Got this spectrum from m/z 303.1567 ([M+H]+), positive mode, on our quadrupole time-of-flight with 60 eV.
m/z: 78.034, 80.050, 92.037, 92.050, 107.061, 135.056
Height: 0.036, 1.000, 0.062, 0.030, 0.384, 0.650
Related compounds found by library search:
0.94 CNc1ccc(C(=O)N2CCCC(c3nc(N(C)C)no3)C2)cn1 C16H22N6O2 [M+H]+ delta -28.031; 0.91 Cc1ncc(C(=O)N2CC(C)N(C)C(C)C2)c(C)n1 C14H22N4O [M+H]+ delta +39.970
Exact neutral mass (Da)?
302.1491
Empirical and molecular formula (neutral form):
C14H18N6O2
Detected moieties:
amide, pyridine, piperidine
Proposed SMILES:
CNc1ccc(C(=O)N2CCCCC2c2nc(=O)[nH][nH]2)cn1
